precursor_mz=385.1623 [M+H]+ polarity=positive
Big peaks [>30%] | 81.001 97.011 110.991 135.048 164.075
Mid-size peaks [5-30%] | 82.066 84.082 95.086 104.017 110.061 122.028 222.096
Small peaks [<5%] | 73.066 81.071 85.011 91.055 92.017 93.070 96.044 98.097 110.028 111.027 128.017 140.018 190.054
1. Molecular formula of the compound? C18H28N2O3S2
2. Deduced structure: CC1CN(C(=O)NCC2(c3cccs3)CCCCC2)CCS(=O)(=O)C1
3. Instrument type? Bruker timsTOF Pro 2
4. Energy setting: 60 eV
5. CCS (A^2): 184.4
